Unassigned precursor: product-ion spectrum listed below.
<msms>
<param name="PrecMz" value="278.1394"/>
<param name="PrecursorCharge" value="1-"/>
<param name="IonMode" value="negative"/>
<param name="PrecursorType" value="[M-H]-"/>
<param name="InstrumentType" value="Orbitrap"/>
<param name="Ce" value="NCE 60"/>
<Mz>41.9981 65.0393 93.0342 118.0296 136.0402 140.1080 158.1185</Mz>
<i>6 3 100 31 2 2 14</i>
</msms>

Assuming [M-H]-, subtracting the adduct gives 278.1394 + 1.0073 = 279.1467 Da for the neutral.
The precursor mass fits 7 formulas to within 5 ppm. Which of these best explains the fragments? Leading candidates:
C13H23F2NOS -0.6 ppm, 70%
C15H21NO4 -1.4 ppm, 100%
C9H22N5O3P +2.3 ppm, 79%
C8H21N7O2S -3.8 ppm, 79%
C8H18FN7O3 +4.2 ppm, 79%
Preferred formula C15H21NO4 -- -1.4 ppm, RDBE 6, strongest fragment support.
Diagnostic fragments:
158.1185 C8H16NO2-, loss of C7H4O2
118.0296 C7H4NO-, loss of C8H16O3
93.0342 C6H5O-, loss of C9H15NO3
41.9981 CNO-, loss of C14H20O3; cyanate
Substructures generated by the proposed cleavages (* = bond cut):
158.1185 *NCCCCCCCC(=O)O
118.0296 *NC(=O)c1ccccc1*
93.0342 *c1ccccc1O
Can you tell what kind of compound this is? Benzoic acids and derivatives
Record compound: Salcaprozic acid [C15H21NO4] c1ccc(C(=O)NCCCCCCCC(=O)O)c(O)c1
